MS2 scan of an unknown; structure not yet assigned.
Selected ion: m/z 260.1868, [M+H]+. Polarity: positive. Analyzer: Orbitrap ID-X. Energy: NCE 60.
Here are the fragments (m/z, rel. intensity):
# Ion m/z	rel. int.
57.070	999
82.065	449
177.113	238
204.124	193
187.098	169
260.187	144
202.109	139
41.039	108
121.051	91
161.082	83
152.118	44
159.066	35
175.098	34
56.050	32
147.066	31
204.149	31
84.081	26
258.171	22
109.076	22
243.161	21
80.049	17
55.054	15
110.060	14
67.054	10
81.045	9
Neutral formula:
C14H21N5
Give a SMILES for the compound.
CC(C)(C)c1ccc2nnc(C3CCNCC3)n2n1
